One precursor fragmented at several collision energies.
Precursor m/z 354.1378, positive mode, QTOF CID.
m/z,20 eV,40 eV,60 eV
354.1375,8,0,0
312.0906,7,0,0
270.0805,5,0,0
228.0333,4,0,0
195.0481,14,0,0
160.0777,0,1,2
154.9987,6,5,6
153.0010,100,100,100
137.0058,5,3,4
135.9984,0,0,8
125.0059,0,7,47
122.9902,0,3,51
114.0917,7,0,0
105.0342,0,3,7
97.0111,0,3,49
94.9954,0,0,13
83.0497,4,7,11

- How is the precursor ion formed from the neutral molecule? [M+H]+
- Assigned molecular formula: C17H23NO5S
- Proposed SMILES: CC(C)S(=O)c1ccc(C(=O)N(CC(=O)O)C2CCOCC2)cc1
- Name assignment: 2-[N-(oxan-4-yl)-1-[4-(propane-2-sulfinyl)phenyl]formamido]acetic acid
